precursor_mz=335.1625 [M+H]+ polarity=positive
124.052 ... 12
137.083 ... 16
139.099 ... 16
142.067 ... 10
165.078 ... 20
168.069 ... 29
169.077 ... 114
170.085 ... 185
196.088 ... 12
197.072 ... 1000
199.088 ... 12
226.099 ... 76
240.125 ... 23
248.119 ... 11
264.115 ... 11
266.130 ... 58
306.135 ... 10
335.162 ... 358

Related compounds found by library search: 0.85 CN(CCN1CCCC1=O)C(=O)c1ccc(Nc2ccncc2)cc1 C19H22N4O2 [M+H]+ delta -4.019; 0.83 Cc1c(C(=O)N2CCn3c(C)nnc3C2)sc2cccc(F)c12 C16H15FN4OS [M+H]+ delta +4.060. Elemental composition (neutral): C18H18N6O. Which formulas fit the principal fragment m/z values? 226.099 C13H12N3O+, 197.072 C12H9N2O+, 170.085 C11H10N2+, 169.077 C11H9N2+. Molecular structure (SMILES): Cc1nc2n(n1)CCN(C(=O)c1ccc(Nc3ccncc3)cc1)C2. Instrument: Bruker timsTOF Pro 2. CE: 40 eV. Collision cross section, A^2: 194.6.
